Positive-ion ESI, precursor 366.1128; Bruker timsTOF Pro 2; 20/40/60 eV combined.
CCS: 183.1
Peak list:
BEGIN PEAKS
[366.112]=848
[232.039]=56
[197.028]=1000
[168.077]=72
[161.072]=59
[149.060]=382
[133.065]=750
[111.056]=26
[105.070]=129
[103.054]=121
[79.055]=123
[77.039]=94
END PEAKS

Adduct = [M+H]+
Neutral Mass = 365.1045
Precursor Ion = C16H20N3O5S+
Fragments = 197.028 C9H9O3S+; 133.065 C9H9O+; 105.070 C8H9+; 103.054 C8H7+; 79.055 C6H7+
Diagnostic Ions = 77.039 = phenyl
Formula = C16H19N3O5S
Rdbe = 9
Groups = sulfonamide; benzene ring; morpholine
Smiles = c1(C2CN(S(=O)(=O)c3ccc4c(c3)CC(C)O4)CCO2)nnc(C)o1
